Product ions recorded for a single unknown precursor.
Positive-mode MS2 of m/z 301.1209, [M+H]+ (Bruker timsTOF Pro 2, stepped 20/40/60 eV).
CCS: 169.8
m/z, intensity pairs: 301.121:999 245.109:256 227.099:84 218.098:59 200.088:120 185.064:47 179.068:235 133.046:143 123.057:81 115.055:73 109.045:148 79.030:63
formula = C14H13FN6O
name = 5-(4-fluorophenyl)-1-{[1,2,3,4]tetrazolo[1,5-b]pyridazin-6-yl}pyrrolidin-3-ol
smiles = OC1CC(c2ccc(F)cc2)N(c2ccc3nnnn3n2)C1
